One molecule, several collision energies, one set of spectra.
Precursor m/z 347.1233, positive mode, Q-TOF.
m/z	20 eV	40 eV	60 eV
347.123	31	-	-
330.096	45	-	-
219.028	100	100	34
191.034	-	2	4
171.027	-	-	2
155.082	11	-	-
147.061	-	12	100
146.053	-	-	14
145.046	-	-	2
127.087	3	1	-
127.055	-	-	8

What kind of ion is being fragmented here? [M+H]+
Product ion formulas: 330.096 C18H17FNO2S+, 219.028 C12H8FOS+, 155.082 C7H11N2O2+
Formula: C18H19FN2O2S
Annotated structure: c1(C)cc(C(=O)N2CCCC(C(N)=O)C2)sc1-c1ccc(F)cc1
